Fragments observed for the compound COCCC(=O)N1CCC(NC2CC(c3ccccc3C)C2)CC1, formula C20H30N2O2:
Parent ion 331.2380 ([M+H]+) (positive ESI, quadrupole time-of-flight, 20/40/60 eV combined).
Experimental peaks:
strong (>30%): 84.0812 [C5H10N+] 105.0707 [C8H9+] 145.1021 [C11H13+] 331.2389 [C20H31N2O2+]
medium (5-30%): 91.0550 [C7H7+] 115.0551 [C9H7+] 117.0708 [C9H9+] 129.0705 [C10H9+] 130.0785 [C10H10+] 138.0923 [C8H12NO+] 170.1185 [C9H16NO2+] 299.2124 [C19H27N2O+]
Ion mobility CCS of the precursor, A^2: 179.4
